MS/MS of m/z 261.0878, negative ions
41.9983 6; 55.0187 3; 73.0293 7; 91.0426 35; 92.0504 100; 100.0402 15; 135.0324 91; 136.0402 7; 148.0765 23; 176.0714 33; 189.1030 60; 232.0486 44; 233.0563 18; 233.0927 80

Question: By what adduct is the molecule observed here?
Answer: [M+HCOO]-
Question: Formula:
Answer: C12H12N2O2
Question: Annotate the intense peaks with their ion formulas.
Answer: 189.1030 C11H13N2O-
Question: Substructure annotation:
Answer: carboxylic acid; benzene ring; pyrazole
Question: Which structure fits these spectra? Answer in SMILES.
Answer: Cc1cc(C)n(-c2cccc(C(=O)O)c2)n1
Question: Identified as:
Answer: 3-(3,5-Dimethyl-1H-pyrazol-1-yl)benzoic acid
Question: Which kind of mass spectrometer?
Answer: Orbitrap ID-X
Question: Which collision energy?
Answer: NCE 30%
